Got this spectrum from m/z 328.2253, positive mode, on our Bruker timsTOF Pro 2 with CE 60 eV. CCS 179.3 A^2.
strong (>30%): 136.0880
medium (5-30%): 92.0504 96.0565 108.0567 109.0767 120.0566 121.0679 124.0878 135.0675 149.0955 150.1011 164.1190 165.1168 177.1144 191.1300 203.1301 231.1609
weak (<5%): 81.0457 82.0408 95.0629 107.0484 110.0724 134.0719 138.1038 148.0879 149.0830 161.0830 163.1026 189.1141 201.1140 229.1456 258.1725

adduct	[M+H]+
neutral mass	327.2171
formula	C17H25N7
fragments	203.1301 C11H15N4+; 177.1144 C9H13N4+; 164.1190 C9H14N3+; 136.0880 C7H10N3+; 120.0566 C6H6N3+
smiles	CCn1cnnc1C1CCCN(c2cc(N3CCCC3)ncn2)C1
